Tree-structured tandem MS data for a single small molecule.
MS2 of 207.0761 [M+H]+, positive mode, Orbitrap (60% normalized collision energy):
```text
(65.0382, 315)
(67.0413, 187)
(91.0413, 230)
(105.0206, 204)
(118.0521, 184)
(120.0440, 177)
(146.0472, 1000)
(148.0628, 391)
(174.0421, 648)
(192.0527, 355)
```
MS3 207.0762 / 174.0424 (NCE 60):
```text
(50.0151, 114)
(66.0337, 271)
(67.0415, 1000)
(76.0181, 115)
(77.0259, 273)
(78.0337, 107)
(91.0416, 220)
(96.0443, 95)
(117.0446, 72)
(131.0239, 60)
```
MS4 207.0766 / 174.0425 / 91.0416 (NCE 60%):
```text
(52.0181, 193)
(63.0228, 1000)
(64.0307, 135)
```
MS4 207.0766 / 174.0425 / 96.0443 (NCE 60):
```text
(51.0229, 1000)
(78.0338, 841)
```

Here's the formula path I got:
C10H11N2O3+, minus CH5O gives C9H6N2O2+, minus C3HNO2 gives C6H5N+
1. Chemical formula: C10H10N2O3
2. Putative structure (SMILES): c1ccc(C(=O)O)c2oc(N(C)C)nc12
